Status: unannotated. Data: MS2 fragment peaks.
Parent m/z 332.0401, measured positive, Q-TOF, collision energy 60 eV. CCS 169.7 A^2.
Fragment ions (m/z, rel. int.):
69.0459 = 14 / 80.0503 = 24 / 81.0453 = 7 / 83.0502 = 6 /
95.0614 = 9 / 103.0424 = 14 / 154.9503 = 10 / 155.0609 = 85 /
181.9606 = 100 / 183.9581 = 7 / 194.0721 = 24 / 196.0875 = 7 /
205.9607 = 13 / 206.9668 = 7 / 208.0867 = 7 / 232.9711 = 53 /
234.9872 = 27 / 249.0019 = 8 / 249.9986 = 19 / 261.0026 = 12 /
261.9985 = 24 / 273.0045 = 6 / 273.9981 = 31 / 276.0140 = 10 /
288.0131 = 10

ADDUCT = [M+H]+
FORMULA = C15H14BrN3O
NAME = 6-[2-(4-bromophenyl)pyrimidin-4-yl]-3-oxa-6-azabicyclo[3.1.1]heptane
SMILES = Brc1ccc(-c2nccc(N3C4COCC3C4)n2)cc1
